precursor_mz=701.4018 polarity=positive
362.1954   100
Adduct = [2M+Na]+
Neutral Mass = 339.2059
Formula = C19H25N5O
Instrument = Bruker timsTOF Pro 2
Collision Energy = 40 eV
Ccs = 262.9
